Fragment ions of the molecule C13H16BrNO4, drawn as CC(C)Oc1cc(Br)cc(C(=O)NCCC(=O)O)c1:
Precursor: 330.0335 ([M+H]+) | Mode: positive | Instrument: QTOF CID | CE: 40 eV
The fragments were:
142.950 7
170.945 31
198.940 100
240.987 17
Collision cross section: 173.9
